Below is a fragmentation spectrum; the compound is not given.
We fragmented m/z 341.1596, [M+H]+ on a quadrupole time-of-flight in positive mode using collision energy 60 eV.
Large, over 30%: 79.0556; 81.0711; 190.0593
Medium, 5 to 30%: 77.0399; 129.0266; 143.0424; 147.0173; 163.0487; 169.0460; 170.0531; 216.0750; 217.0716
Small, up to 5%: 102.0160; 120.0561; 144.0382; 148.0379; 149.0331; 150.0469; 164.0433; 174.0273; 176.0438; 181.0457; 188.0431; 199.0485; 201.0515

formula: C16H19F3N4O
smiles: O=C(C1CC=CCC1)N1CCN(c2nccc(C(F)(F)F)n2)CC1
